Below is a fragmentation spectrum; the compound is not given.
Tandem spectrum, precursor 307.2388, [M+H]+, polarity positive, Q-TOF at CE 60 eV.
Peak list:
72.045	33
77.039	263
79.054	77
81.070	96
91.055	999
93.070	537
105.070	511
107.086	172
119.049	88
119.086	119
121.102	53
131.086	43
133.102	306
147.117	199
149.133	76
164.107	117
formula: C18H30N2O2
smiles: CCNC(=O)CC12CC3CC(C1)CC(CC(=O)NCC)(C3)C2
